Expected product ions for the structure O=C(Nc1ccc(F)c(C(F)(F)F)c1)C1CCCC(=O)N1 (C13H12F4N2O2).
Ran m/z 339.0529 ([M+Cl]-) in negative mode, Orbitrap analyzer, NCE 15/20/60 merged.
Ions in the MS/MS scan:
41.998; 4
96.045; 6
178.028; 59
183.011; 4
303.076; 100
